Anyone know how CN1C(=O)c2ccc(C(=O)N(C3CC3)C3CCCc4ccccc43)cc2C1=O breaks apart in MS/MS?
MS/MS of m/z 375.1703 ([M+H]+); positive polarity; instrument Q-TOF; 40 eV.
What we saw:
HIGH, > 30 % | 131.086,188.035
MID, 5–30 % | 160.040,91.054
LOW, ≤ 5 % | 103.018,129.070,116.061
